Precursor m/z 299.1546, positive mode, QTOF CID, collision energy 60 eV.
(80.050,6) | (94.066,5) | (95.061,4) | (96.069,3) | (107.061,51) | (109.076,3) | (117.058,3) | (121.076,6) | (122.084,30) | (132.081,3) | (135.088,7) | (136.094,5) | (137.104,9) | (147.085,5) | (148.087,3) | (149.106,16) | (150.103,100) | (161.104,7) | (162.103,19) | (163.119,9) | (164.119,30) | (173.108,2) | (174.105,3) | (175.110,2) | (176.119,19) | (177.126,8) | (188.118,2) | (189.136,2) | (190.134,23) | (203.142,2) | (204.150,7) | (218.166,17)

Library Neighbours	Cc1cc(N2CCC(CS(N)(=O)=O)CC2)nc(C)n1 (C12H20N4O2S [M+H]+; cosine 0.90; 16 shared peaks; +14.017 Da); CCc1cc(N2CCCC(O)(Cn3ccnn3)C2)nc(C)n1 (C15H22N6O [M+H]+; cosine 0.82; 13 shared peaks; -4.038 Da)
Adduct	[M+H]+
Formula	C13H22N4O2S
Rdbe	5
Name	[1-(6-ethyl-2-methylpyrimidin-4-yl)piperidin-4-yl]methanesulfonamide
Smiles	CCc1cc(N2CCC(CS(N)(=O)=O)CC2)nc(C)n1
